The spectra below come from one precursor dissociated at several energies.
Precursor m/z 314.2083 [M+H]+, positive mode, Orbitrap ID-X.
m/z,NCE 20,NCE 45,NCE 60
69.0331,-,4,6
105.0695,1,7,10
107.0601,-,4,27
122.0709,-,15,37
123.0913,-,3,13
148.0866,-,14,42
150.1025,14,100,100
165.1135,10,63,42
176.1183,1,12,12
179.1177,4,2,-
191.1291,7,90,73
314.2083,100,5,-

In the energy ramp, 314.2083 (C16H24N7+) starts as the base peak and 150.1025 (C8H12N3+) ends as it.
Peak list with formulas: 191.1291 C10H15N4+, 176.1183 C10H14N3+, 165.1135 C8H13N4+, 150.1025 C8H12N3+, 148.0866 C8H10N3+, 122.0709 C6H8N3+, 107.0601 C6H7N2+. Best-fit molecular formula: C16H23N7. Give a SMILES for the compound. Cc1cc(N2CCN(c3ccc(N(C)C)nn3)CC2)nc(C)n1. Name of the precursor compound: 6-[4-(2,6-Dimethylpyrimidin-4-yl)piperazin-1-yl]-N,N-dimethylpyridazin-3-amine.
